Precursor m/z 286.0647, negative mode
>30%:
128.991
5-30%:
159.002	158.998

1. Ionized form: [M-H]-
2. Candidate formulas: C13H15ClFNO3 (-1.6 ppm), C12H7F2N7 (-3.9 ppm), C9H16F3N3S2 (-6.3 ppm), C8H11FN7O2P (+8.3 ppm), C13H18ClNO2S (-9.4 ppm); 41 CHNOPSFCl formulas within 10 ppm
3. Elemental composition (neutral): C13H15ClFNO3
4. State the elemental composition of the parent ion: C13H14ClFNO3-
5. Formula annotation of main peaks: 159.002 C7H5ClFO-, 128.991 C6H3ClF-
6. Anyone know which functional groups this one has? carboxylic acid, tertiary amine, benzene ring, morpholine, aryl fluoride, aryl chloride
7. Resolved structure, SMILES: O=C(O)CCN1CCOC(c2ccc(F)c(Cl)c2)C1
8. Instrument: Bruker timsTOF Pro 2
9. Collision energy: 40 eV
10. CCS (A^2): 174.7
